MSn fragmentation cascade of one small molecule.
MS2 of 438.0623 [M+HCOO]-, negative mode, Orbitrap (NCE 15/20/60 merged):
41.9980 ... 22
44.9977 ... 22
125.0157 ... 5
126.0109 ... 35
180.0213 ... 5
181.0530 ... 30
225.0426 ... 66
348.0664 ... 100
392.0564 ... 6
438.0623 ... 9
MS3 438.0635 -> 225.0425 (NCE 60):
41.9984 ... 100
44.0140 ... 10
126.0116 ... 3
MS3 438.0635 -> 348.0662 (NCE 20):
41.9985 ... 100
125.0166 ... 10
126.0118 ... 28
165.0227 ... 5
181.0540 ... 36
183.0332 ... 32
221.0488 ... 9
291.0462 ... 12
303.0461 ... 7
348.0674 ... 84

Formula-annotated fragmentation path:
C19H18Cl2N3O5- -(C9H8ClNO3)-> C10H10ClN2O2-
C19H18Cl2N3O5- -(C2H2O4)-> C17H16Cl2N3O-
Molecular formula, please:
C18H17Cl2N3O3
Structure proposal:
O=C(NCc1ccc(Cl)cc1)NCC1CN(c2ccc(Cl)cc2)C(=O)O1
